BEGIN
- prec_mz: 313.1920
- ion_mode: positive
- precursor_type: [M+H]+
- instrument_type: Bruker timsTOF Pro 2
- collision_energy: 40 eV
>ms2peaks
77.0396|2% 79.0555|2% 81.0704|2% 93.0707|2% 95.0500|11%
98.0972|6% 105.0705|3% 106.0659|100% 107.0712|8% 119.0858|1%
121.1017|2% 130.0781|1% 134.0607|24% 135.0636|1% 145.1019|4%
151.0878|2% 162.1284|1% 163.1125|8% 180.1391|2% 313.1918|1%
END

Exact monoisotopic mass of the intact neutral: 312.1838. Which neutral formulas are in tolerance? C17H29O3P (-2.3 ppm), C19H24N2O2 (+3.0 ppm), C14H25ClN6 (+5.8 ppm), C14H30FO4P (-5.9 ppm), C12H29FN4S2 (+9.5 ppm); 26 CHNOPSFCl formulas within 10 ppm. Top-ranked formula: C19H24N2O2. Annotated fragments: 163.1125 C11H15O+, 134.0607 C8H8NO+, 106.0659 C7H8N+, 98.0972 C6H12N+, 95.0500 C6H7O+. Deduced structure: Cc1ccc(C2CC(C)CCN2C(=O)CCc2ccncc2)o1. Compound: 1-[4-methyl-2-(5-methylfuran-2-yl)piperidin-1-yl]-3-(pyridin-4-yl)propan-1-one.
